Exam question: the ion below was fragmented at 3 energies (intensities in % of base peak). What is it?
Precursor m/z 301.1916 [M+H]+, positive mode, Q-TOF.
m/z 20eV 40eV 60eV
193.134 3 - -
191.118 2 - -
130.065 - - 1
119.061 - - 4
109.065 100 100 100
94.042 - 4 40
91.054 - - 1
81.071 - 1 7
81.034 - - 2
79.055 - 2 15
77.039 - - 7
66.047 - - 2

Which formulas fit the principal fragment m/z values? 109.065 C7H9O+, 94.042 C6H6O+, 79.055 C6H7+. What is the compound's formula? C18H24N2O2. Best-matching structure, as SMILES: CCc1ccc(CNc2ccccc2N2CCC(O)CC2)o1.
